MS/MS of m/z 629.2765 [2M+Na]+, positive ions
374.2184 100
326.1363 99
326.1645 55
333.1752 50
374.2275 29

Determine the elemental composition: C13H17N7O2. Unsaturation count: 9. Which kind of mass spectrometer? Bruker timsTOF Pro 2. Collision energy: 40 eV. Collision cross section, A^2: 240.6.
